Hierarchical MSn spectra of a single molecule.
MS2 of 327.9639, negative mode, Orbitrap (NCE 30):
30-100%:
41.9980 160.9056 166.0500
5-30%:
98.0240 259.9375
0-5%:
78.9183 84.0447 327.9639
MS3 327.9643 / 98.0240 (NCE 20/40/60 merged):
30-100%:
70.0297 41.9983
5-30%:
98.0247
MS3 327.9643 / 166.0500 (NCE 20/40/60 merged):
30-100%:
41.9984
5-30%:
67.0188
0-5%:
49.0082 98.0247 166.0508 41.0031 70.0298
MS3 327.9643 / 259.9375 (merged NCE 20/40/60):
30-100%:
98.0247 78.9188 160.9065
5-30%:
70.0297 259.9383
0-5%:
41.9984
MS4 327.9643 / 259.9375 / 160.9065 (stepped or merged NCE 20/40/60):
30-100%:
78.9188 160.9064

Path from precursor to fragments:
C12H11BrNO3S-, minus C8H7BrOS gives C4H4NO2-
C12H11BrNO3S-, minus C4H3BrS gives C8H8NO3-
C12H11BrNO3S-, minus C4H4O gives C8H7BrNO2S-, minus C4H5NO2 gives C4H2BrS-
- In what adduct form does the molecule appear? [M-H]-
- Which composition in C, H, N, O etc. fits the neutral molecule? C12H12BrNO3S
- Output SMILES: CC(O)(CNC(=O)c1cc(Br)cs1)c1ccco1
